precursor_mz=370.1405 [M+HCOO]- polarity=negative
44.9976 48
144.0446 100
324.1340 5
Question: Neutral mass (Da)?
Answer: 325.1426
Question: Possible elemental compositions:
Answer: C18H19N3O3 (-1.1 ppm), C13H19F4N3O2 (+2.9 ppm), C13H28ClN3S2 (+3.0 ppm), C11H16FN9O2 (+3.7 ppm), C18H22ClF2N (+4.3 ppm); 19 CHNOPSFCl formulas within 5 ppm
Question: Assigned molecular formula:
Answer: C18H19N3O3
Question: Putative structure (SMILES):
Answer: Cn1cccc1C(O)CCNC(=O)c1cc(-c2ccccc2)on1
Question: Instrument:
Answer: Orbitrap ID-X
Question: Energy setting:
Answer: NCE 20%
